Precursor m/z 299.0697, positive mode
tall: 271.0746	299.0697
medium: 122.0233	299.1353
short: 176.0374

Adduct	[M+H]+
Formula	C12H14N2O5S
Fragments	271.0746 C11H15N2O4S+; 122.0233 C6H4NO2+
Neutral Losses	CO (carbon monoxide) to 271.0746
Groups	carboxylic acid; amide; sulfone; pyridine
Smiles	O=C(NC1CCCS(=O)(=O)C1)c1ccc(C(=O)O)nc1
Instrument	Orbitrap ID-X
Collision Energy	NCE 20
